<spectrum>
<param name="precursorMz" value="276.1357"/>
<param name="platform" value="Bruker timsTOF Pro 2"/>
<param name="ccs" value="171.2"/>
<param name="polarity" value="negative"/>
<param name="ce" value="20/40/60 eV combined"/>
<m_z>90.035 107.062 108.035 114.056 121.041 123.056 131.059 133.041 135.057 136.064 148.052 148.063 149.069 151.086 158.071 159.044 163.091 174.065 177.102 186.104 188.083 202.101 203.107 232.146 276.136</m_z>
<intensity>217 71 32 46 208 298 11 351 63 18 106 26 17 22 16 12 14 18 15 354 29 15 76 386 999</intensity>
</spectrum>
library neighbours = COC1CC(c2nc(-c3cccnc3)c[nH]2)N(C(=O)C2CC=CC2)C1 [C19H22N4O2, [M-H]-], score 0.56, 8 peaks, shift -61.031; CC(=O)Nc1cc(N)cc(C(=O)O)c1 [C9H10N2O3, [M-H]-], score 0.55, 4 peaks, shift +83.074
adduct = [M-H]-
neutral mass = 277.1426
candidate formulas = C14H19N3O3 (+1.2 ppm), C8H20N7O2P (+4.9 ppm), C12H16FN7 (-7.7 ppm); 11 CHNOPSFCl formulas within 10 ppm
formula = C14H19N3O3
precursor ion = C14H18N3O3-
fragments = 232.146 C13H18N3O-, 186.104 C11H12N3-, 148.052 C7H6N3O-, 133.041 C7H5N2O-, 123.056 C6H7N2O-, 121.041 C6H5N2O-, 107.062 C6H7N2-, 90.035 C6H4N-
neutral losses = CO2 (carbon dioxide) to 232.146
smiles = CCOc1ncnc2c1CN(C(C(=O)O)C1CC1)CC2
